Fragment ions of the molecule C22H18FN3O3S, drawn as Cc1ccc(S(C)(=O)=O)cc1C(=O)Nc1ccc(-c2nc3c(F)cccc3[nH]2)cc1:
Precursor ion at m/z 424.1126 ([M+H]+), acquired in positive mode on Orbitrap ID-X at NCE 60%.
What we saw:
strong (>30%): 119.0488 [C8H7O+]
medium (5-30%): 91.0539 [C7H7+] 136.0390 229.0773 109.0645 107.0488 197.0266 [C9H9O3S+] 227.0854
weak (<5%): 110.0398 154.0496 200.0743 55.0540
